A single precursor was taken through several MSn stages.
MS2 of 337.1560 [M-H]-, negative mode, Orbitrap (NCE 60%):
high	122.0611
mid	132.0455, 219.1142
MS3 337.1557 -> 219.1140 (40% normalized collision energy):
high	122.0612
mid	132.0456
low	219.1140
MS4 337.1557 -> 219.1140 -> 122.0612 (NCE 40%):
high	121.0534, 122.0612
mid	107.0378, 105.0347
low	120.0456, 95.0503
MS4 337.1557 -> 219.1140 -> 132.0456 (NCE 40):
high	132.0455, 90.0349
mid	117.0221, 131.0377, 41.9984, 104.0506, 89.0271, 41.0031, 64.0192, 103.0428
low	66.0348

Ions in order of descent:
C20H21N2O3- -(C8H6O)-> C12H15N2O2- -(C5H7NO)-> C7H8NO-
C20H21N2O3- -(C8H6O)-> C12H15N2O2- -(C4H9NO)-> C8H6NO-
{"formula": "C20H22N2O3", "smiles": "Cc1ccc(NC(=O)C2CCCN2C(=O)Cc2ccccc2)c(O)c1"}
